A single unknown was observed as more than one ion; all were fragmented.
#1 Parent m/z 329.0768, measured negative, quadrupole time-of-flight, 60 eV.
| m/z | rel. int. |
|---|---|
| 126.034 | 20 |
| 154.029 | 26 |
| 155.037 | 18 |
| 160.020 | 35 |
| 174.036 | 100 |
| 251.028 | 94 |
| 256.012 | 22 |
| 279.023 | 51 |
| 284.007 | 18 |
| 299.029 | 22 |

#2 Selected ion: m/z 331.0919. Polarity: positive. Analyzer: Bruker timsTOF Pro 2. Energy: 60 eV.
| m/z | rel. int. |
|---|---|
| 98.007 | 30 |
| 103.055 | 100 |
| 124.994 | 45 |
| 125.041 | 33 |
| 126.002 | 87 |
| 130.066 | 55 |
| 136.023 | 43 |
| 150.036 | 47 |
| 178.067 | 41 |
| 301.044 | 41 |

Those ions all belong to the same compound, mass 330.0841 from 329.0768 as [M-H]-; 330.0846 from 331.0919 as [M+H]+.
Molecular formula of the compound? C17H15FN2O2S
What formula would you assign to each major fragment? from the [M+H]+ precursor, 301.044 C15H10FN2O2S+, 125.041 C7H6FO+
What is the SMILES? CCOc1ccc(C=C(C)c2nc3sccc3c(=O)[nH]2)cc1F
